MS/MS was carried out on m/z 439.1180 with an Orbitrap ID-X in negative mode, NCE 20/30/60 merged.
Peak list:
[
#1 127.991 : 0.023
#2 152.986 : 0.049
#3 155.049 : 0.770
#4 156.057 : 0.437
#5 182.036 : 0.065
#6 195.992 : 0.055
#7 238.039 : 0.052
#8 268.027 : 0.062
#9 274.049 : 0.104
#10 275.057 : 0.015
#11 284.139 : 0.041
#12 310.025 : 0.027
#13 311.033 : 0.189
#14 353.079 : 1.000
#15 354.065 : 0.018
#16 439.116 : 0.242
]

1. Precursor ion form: [M-H]-
2. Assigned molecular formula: C22H21ClN4O4
3. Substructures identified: carboxylic acid, benzene ring, pyridine, indole, aryl chloride
4. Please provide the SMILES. CC(C)Oc1ncc(-c2nc(-c3cccc4c3ccn4CCCC(=O)O)no2)cc1Cl
